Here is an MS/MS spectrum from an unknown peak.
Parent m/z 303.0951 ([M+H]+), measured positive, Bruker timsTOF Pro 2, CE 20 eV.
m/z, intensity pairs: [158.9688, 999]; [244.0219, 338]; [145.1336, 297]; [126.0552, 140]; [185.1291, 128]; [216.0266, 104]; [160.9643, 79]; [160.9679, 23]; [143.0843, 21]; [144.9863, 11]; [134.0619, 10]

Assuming [M+H]+, what neutral mass results? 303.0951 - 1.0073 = 302.0878 Da.
Searched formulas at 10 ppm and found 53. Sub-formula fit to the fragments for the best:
C11H18N4O2S2 +2.3 ppm, 94%
C8H14ClF3N6O +2.8 ppm, 94%
C13H19ClN2O2S +7.4 ppm, 94%
Equal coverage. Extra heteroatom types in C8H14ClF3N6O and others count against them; C11H18N4O2S2 stands (+2.3 ppm, RDBE 5).
Observed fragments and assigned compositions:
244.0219 C8H10N3O2S2+, loss of C3H9N
216.0266 C7H10N3OS2+, loss of C4H9NO
185.1291 C9H17N2O2+, loss of C2H2N2S2
158.9688 C4H3N2OS2+, loss of C7H16N2O
145.1336 C7H17N2O+, loss of C4H2N2OS2
126.0552 C6H8NO2+, loss of C5H11N3S2
Candidate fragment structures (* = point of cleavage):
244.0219 *C(=O)CN(CC)C(=O)CSc1nncs1
216.0266 *CN(CC)C(=O)CSc1nncs1
185.1291 *CC(=O)N(CC)CC(=O)NC(C)C
158.9688 *C(=O)CSc1nncs1
Best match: CCN(CC(=O)NC(C)C)C(=O)CSc1nncs1 [C11H18N4O2S2]
